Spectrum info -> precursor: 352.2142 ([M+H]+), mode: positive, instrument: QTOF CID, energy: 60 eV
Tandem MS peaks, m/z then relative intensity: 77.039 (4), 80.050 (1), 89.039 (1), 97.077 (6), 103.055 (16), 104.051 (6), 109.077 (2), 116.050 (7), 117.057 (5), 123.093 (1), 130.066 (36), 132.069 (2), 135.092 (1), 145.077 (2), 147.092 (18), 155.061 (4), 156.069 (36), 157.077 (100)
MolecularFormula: C20H25N5O. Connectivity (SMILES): COC1CC(c2nc(C)c(C)[nH]2)N(Cc2nccn2-c2ccccc2)C1. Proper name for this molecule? 2-[(2S,4R)-4-methoxy-1-[(1-phenyl-1H-imidazol-2-yl)methyl]pyrrolidin-2-yl]-4,5-dimethyl-1H-imidazole.
